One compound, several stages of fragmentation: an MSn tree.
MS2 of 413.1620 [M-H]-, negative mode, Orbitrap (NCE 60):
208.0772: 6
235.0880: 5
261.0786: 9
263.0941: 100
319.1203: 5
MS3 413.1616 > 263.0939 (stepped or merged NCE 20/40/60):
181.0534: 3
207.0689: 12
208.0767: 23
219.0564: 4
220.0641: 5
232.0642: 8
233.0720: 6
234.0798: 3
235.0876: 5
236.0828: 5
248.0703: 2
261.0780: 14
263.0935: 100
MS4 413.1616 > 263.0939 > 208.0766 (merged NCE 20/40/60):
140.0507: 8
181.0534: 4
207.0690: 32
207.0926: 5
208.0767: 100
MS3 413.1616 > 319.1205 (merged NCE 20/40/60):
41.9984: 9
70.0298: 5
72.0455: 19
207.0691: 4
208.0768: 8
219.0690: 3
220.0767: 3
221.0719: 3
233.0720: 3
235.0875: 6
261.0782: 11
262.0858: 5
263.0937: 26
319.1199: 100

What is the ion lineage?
C24H21N4O3- -(C9H10O2)-> C15H11N4O-
C24H21N4O3- -(C6H6O)-> C18H15N4O2-
Chemical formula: C24H22N4O3
Proposed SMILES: c1(=O)c2c(nc3cc(-c4ccccc4)[nH]n13)CN(C(=O)C(C)Oc1ccccc1)CC2
